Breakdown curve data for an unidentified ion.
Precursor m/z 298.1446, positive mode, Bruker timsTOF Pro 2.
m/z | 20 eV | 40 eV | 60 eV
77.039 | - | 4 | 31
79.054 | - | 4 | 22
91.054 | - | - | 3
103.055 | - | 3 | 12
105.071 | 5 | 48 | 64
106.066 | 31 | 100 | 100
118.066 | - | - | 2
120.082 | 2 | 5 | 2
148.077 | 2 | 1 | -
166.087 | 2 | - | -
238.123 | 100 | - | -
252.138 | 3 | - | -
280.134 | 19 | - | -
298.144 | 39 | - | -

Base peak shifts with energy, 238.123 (C16H16NO+) first, then 106.066 (C7H8N+) at the top of the ramp.
- How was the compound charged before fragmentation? [M+H]+
- Note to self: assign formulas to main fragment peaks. 280.134 C18H18NO2+, 238.123 C16H16NO+, 106.066 C7H8N+, 105.071 C8H9+, 103.055 C8H7+, 79.054 C6H7+, 77.039 C6H5+
- Formula: C18H19NO3
- Deduced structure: Cc1cccc(CC(=O)Nc2ccc(CCC(=O)O)cc2)c1
